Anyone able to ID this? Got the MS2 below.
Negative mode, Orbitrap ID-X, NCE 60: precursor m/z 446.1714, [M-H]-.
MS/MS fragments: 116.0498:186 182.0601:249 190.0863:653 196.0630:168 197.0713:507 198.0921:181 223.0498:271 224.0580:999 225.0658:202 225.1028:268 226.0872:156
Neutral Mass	447.1794
Precursor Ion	C25H24N3O5-
Fragments	226.0872 C14H12NO2-; 225.1028 C14H13N2O-; 225.0658 C13H9N2O2-; 223.0498 C13H7N2O2-; 198.0921 C13H12NO-; 197.0713 C12H9N2O-; 182.0601 C12H8NO-; 116.0498 C8H6N-
Formula	C25H25N3O5
Rdbe	15
Groups	lactam, methoxy, urea, benzene ring
Smiles	CCN1C(=O)c2cc(NC(=O)NCc3ccc(OC)c(OC)c3)ccc2Oc2ccccc21
